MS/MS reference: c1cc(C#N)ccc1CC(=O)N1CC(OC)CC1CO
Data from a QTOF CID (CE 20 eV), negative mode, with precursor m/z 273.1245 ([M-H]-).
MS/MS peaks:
116.0507 : 100 <C8H6N->
142.0294 : 13 <C9H4NO->
211.0872 : 28 <C13H11N2O->
273.1251 : 20 <C15H17N2O3->
CCS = 177.4
